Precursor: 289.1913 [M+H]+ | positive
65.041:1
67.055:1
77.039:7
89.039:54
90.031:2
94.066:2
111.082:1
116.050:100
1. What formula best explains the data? C17H24N2O2
2. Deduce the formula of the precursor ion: C17H25N2O2+
3. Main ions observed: 116.050 C8H6N+; 89.039 C7H5+; 77.039 C6H5+
4. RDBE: 7
5. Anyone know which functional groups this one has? alcohol; secondary amine; nitrile; benzene ring
6. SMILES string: CCOC1CC(O)(CNCc2ccc(C#N)cc2)C1(C)C
7. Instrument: Bruker timsTOF Pro 2
8. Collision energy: 60 eV
9. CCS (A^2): 179.5
